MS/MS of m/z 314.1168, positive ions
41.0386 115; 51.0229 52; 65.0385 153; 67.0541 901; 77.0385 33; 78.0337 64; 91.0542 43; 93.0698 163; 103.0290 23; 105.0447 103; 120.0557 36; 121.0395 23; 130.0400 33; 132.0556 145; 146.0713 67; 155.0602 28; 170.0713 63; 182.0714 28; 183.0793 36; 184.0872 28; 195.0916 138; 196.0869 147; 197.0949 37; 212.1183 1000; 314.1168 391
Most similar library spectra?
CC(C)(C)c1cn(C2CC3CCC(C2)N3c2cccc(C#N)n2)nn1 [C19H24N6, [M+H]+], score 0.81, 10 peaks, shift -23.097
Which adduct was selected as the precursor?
[M+H]+
Give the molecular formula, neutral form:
C16H16ClN5
Which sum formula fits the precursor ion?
C16H17ClN5+
Main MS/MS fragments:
212.1183 C13H14N3+; 196.0869 C12H10N3+; 195.0916 C13H11N2+; 132.0556 C7H6N3+; 93.0698 C7H9+; 67.0541 C5H7+; 65.0385 C5H5+; 41.0386 C3H5+
If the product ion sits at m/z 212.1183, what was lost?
C3H3ClN2
Output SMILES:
N#Cc1ncccc1N1C2CCC1CC(n1cc(Cl)cn1)C2
Instrument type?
Orbitrap ID-X, MSn scans merged into one pseudo-MS2
Collision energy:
stepped or merged NCE 20/30/40/60
